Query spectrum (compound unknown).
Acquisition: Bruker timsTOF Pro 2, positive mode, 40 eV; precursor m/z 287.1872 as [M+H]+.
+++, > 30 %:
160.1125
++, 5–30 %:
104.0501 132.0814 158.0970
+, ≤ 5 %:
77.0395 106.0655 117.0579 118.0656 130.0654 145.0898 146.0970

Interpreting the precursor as [M+H]+ gives M = 287.1872 - 1.0073, i.e. 286.1799 Da.
Accurate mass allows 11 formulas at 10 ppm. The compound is C16H22N4O (+2.0 ppm, 8 rings plus double bonds).
How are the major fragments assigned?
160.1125 C11H14N+, loss of C5H9N3O
158.0970 C11H12N+, loss of C5H11N3O
146.0970 C10H12N+, loss of C6H11N3O
132.0814 C9H10N+, loss of C7H13N3O
104.0501 C7H6N+, loss of C9H17N3O
Everything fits Cc1nnc(CN(C)C2CCCN(c3ccccc3)C2)o1, a C16H22N4O molecule.
